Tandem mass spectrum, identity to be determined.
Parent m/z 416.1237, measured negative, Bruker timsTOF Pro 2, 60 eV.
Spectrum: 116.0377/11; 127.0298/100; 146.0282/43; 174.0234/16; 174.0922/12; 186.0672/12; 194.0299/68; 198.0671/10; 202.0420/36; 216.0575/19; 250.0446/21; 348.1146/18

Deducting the [M-H]- adduct from the precursor gives 416.1237 + 1.0073 = 417.1310 Da.
Candidate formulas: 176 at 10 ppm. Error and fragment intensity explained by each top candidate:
C24H20FN3OS -0.3 ppm, 100%
C17H20N7O4P -1.1 ppm, 100%
C19H23F3NO4P -1.7 ppm, 100%
C21H18F3N3O3 +2.3 ppm, 100%
Equally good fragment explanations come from C21H18F3N3O3 and C17H20N7O4P. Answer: C21H18F3N3O3, with +2.3 ppm error and RDBE 13.
Reading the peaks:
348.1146 C20H15FN3O2-, loss of CH2F2O
198.0671 C11H8N3O-, loss of C10H9F3O2
194.0299 C9H4F2N2O-, loss of C12H13FNO2
186.0672 C10H8N3O-, loss of C11H9F3O2
174.0922 C11H12NO-, loss of C10H5F3N2O2
174.0234 C9H3FN2O-, loss of C12H14F2NO2
127.0298 C8H3N2-, loss of C13H14F3NO3
116.0377 C7H4N2-, loss of C14H13F3NO3
Bond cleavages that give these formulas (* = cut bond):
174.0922 *N(CC)Cc1cc2ccccc2o1
What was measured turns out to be c12ccccc1cc(CN(CC)C(=O)c1ccc3[nH]c(=O)n(CC(F)(F)F)c3c1)o2, i.e. C21H18F3N3O3.
